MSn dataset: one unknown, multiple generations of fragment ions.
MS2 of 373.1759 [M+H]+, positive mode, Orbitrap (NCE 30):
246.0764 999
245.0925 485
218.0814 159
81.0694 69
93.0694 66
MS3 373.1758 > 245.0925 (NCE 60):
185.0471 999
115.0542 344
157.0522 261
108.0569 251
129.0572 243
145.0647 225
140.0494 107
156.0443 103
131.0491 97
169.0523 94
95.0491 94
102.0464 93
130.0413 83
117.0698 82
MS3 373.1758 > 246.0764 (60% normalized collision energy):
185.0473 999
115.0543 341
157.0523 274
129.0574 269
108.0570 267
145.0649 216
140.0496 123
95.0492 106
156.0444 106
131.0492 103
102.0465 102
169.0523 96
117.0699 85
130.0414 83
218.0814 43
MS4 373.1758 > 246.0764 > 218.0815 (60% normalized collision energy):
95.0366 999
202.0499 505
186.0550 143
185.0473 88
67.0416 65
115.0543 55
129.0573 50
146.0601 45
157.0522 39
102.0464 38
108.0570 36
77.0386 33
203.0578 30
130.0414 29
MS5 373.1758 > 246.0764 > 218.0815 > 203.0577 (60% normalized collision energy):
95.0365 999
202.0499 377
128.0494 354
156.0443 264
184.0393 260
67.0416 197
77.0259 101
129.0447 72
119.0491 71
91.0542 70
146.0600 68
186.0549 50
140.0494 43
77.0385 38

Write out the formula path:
C20H25N2O5+ -(C7H12O2)-> C13H13N2O3+
C20H25N2O5+ -(C7H13NO)-> C13H12NO4+ -(CO)-> C12H12NO3+ -(CH3)-> C11H9NO3+
1. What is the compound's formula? C20H24N2O5
2. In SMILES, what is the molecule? COc1cccc(Oc2ccc(C(=O)NC3(CCO)CCOCC3)nc2)c1
